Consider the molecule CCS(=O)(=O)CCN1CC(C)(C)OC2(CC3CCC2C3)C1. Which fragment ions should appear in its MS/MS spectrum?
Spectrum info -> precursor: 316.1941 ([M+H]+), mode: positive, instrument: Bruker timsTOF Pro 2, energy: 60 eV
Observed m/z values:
  m/z (Th)   Int. [%] Annotation
================================
  136.1127        100    C9H14N+
   79.0551         62      C6H7+
  148.1127         37   C10H14N+
  120.0819         26    C8H10N+
   77.0395         25      C6H5+
   91.0548         24      C7H7+
  108.0818         22    C7H10N+
  162.1283         22   C11H16N+
